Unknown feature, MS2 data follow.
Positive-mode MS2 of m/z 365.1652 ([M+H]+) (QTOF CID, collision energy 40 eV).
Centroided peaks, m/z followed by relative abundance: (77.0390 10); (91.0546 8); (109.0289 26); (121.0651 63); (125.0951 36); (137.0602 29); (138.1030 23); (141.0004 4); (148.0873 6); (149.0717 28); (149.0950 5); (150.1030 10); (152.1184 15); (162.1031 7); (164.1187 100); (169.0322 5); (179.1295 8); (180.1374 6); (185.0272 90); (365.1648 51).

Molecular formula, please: C17H24N4O3S
Compound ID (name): 4-ethoxy-N-[3-(propan-2-yl)-5H,6H,7H,8H-[1,2,4]triazolo[4,3-a]pyridin-6-yl]benzene-1-sulfonamide
Q: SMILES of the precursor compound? c1cc(OCC)ccc1S(=O)(=O)NC1CCc2nnc(C(C)C)n2C1
